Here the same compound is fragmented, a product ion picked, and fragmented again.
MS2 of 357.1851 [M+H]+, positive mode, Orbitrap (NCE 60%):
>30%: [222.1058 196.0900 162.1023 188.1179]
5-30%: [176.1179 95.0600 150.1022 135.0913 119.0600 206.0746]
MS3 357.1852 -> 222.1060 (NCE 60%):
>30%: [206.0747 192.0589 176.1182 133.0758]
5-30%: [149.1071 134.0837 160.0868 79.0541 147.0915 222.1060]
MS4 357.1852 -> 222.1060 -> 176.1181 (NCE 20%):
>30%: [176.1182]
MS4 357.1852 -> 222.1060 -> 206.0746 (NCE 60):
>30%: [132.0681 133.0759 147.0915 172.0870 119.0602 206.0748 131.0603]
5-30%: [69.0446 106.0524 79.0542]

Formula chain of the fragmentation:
C18H25N6S+ -(C7H9N3)-> C11H16N3S+ -(CH2S)-> C10H14N3+
C18H25N6S+ -(C7H9N3)-> C11H16N3S+ -(CH4)-> C10H12N3S+
{"formula": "C18H24N6S", "smiles": "N1(c2ccnc(C3CC3)n2)CCN(c2nc(SC)nc(C)c2C)CC1"}
